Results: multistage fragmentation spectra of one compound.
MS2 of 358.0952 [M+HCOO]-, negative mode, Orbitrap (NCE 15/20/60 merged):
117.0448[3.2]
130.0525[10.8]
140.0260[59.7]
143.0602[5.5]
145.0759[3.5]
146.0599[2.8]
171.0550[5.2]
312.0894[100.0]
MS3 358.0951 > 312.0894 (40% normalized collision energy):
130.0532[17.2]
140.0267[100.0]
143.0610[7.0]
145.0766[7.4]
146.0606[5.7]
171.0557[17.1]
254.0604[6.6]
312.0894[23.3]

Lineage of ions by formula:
C18H17ClN3O3- -(CH2O2)-> C17H15ClN3O-
Molecular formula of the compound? C17H16ClN3O. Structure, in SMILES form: Cc1ccc(NC(=O)CCc2ccc3nc[nH]c3c2)cc1Cl. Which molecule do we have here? 3-(1H-1,3-BENZODIAZOL-5-YL)-N-(3-CHLORO-4-METHYLPHENYL)PROPANAMIDE.
